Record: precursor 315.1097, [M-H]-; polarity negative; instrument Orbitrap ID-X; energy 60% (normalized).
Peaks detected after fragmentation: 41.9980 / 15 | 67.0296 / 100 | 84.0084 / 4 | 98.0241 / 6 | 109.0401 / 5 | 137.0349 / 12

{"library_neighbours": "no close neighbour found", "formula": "C15H16N4O4", "fragments": "98.0241 C4H4NO2-; 67.0296 C3H3N2-; 41.9980 CNO-", "diagnostic_ions": "41.9980 = cyanate", "smiles": "O=C(CN1C(=O)CCC1=O)NCC(c1ccco1)n1cccn1"}
